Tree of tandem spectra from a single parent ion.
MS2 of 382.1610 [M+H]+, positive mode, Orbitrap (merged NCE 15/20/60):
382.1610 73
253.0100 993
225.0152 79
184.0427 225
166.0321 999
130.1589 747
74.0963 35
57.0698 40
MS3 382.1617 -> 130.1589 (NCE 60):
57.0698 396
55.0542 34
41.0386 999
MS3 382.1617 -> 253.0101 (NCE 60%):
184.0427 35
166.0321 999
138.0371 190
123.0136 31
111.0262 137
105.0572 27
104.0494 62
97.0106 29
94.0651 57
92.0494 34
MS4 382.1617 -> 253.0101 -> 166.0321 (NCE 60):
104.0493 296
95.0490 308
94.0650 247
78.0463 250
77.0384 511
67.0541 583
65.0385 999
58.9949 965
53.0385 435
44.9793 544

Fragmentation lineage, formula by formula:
C18H28N3O2S2+ -(C10H8N2O2S2)-> C8H20N+
C18H28N3O2S2+ -(C8H19N)-> C10H9N2O2S2+
Formula	C18H27N3O2S2
Smiles	CCCCN(CCCC)C(=O)CSc1nc2sc(C)c(C)c2c(=O)[nH]1
